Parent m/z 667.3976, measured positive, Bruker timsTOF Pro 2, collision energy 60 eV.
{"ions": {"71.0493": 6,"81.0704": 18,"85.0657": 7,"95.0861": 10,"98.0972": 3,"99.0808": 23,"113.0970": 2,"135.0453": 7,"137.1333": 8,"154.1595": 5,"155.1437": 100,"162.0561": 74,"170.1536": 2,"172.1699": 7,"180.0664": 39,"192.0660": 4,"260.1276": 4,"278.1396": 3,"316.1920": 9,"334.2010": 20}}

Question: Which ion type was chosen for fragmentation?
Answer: [2M+H]+
Question: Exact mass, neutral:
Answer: 333.1940
Question: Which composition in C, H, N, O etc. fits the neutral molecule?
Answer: C19H27NO4
Question: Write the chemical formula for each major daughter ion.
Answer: 334.2010 C19H28NO4+; 180.0664 C9H10NO3+; 162.0561 C9H8NO2+; 155.1437 C10H19O+; 99.0808 C6H11O+
Question: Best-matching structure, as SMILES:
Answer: CC(C)(C)C1OCCCC1CNC(=O)Cc1cccc(C(=O)O)c1
Question: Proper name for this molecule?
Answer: 3-({[(2-tert-butyloxan-3-yl)methyl]carbamoyl}methyl)benzoic acid
